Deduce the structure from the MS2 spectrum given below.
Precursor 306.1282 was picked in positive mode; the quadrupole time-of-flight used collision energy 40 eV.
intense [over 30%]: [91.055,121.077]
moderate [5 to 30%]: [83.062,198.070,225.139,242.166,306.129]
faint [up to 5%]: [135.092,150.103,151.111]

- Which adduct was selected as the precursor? [M+H]+
- What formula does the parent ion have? C15H20N3O2S+
- Can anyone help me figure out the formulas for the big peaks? 121.077 C7H9N2+, 91.055 C7H7+, 83.062 C4H7N2+
- Assign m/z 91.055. C7H7+
- what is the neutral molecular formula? C15H19N3O2S
- Functional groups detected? sulfonamide, benzene ring, imidazole
- Structure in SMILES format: O=S(=O)(Cc1ccccc1)NCC1CCn2ccnc2C1
- Any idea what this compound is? N-({5H,6H,7H,8H-imidazo[1,2-a]pyridin-7-yl}methyl)-1-phenylmethanesulfonamide
